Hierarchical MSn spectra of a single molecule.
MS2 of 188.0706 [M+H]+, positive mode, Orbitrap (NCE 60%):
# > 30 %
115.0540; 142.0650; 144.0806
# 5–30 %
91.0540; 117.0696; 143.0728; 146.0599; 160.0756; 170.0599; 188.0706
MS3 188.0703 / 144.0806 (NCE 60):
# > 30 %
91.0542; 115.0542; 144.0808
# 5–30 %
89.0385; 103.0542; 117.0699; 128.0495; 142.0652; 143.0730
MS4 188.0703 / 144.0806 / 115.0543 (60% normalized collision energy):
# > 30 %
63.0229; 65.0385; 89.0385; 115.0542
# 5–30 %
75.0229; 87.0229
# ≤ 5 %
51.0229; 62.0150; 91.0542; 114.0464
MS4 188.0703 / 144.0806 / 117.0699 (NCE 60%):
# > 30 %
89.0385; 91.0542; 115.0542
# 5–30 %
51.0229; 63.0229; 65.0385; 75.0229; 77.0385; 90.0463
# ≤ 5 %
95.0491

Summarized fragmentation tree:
C11H10NO2+, minus CO2 gives C10H10N+, minus CH3N gives C9H7+
C11H10NO2+, minus CO2 gives C10H10N+, minus CHN gives C9H9+
Question: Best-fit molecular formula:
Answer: C11H9NO2
Question: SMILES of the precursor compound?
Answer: Cc1cc2cccc(C(=O)O)c2cn1
